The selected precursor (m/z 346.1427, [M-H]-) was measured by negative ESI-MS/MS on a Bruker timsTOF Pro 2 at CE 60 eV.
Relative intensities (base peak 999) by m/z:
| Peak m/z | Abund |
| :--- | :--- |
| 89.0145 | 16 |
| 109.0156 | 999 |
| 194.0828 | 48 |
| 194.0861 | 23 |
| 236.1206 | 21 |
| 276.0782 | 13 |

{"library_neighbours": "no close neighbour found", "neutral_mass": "347.1495", "formula": "C18H17N7O", "rdbe": "14", "smiles": "CC(C)n1ncc2c(C(=O)Nc3nnc[nH]3)cc(-c3ccccc3)nc21"}
